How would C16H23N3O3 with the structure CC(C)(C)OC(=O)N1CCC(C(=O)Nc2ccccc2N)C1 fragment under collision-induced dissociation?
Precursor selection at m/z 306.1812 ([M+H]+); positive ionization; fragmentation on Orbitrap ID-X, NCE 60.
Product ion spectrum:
strong (>30%): 70.065 [C4H8N+] 121.076 [C7H9N2+] 159.091 [C10H11N2+] 98.060 [C5H8NO+]
medium (5-30%): 147.055 [C8H7N2O+] 109.076 [C6H9N2+] 119.060 [C7H7N2+] 135.055 [C7H7N2O+] 189.102 [C11H13N2O+] 171.091 [C11H11N2+] 69.033 [C4H5O+] 188.118 [C11H14N3+] 214.097 [C12H12N3O+] 94.065 [C6H8N+] 157.076 [C10H9N2+] 96.044 [C5H6NO+] 161.071 [C9H9N2O+] 142.050 [C6H8NO3+] 169.076 [C11H9N2+] 68.049 [C4H6N+]
